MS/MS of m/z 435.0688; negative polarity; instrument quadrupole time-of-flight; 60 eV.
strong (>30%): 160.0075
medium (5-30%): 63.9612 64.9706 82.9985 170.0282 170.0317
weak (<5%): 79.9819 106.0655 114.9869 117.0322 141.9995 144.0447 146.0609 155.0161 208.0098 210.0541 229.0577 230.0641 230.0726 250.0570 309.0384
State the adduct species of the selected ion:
[M+HCOO]-
Best-fit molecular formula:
C18H18N2O4S2
Predicted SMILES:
Cc1ccc(S(=O)(=O)NCc2ccco2)cc1C(=O)NCc1cccs1
